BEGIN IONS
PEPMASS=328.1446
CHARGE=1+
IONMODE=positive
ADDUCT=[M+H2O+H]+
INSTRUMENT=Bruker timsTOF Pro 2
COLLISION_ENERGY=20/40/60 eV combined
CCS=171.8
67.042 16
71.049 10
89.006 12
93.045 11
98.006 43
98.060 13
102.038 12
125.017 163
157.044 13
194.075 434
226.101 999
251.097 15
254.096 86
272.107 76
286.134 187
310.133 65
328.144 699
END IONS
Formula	C13H19N5O2S
Fragments	310.133 C13H20N5O2S+; 226.101 C10H16N3OS+; 194.075 C9H12N3S+; 125.017 C5H5N2S+; 98.006 C4H4NS+
Neutral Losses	H2O (water) to 310.133
Rdbe	7
Smiles	COC1CC(c2nnc(C)o2)N(c2nc(C(C)C)ns2)C1
Name	2-[(2R,4S)-4-methoxy-1-[3-(propan-2-yl)-1,2,4-thiadiazol-5-yl]pyrrolidin-2-yl]-5-methyl-1,3,4-oxadiazole
